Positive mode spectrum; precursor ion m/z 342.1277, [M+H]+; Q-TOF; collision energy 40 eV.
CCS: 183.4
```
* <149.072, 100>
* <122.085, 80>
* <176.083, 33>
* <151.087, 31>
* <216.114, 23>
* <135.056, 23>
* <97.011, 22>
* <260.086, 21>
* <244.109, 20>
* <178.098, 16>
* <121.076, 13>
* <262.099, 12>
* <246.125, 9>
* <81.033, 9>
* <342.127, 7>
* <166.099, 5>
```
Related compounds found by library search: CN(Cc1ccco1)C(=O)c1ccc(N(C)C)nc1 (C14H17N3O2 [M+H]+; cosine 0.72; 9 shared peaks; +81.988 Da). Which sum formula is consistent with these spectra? C18H19N3O2S. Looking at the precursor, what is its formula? C18H20N3O2S+. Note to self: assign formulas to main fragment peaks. 216.114 C12H14N3O+; 176.083 C9H10N3O+; 151.087 C8H11N2O+; 149.072 C8H9N2O+; 122.085 C7H10N2+. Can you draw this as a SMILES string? CN(C)c1ccc(C(=O)N(Cc2ccco2)Cc2cccs2)cn1.
